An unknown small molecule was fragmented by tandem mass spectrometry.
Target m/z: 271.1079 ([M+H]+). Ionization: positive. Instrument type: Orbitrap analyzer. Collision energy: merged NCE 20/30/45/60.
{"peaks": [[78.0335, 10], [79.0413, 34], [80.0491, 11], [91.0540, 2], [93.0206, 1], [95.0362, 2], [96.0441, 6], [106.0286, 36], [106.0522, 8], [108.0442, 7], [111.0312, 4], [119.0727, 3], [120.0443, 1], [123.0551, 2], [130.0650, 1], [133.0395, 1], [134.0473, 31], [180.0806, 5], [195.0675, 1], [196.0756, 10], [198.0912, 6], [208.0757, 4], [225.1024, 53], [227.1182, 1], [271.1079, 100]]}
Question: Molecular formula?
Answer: C15H14N2O3
Question: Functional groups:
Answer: carboxylic acid; amide; benzene ring; pyridine
Question: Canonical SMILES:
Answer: O=C(NC(Cc1ccccc1)C(=O)O)c1cccnc1
Question: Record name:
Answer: 3-phenyl-2-[(pyridin-3-yl)formamido]propanoic acid
